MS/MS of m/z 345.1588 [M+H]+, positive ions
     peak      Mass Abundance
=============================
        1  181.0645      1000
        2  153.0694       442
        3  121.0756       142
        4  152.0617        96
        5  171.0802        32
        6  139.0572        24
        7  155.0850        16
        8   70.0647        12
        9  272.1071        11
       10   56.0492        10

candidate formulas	C14H30ClFN2S2 (-2.2 ppm), C22H20N2O2 (-2.8 ppm), C14H27ClF2N2OS (+4.2 ppm); 31 CHNOPSFCl formulas within 5 ppm
formula	C22H20N2O2
fragments	181.0645 C13H9O+; 153.0694 C12H9+; 152.0617 C12H8+; 121.0756 C7H9N2+
rdbe	14
groups	amide, benzene ring
name	N-{4-[acetyl(methyl)amino]phenyl}-4-biphenylcarboxamide
smiles	CC(=O)N(C)c1ccc(NC(=O)c2ccc(-c3ccccc3)cc2)cc1
instrument	Orbitrap ID-X
collision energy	NCE 60%
